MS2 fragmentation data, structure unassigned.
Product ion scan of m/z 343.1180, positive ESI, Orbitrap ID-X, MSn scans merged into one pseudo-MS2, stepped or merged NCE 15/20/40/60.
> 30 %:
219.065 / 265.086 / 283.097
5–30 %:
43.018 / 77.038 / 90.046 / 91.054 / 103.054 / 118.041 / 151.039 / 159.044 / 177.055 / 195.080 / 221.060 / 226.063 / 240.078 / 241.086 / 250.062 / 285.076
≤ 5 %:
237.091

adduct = [M+H-H2O]+
formula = C19H20O7
smiles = COC(=O)C1C(CC(C)=O)C=CC(O)C12Oc1cc(C)cc(O)c1C2=O
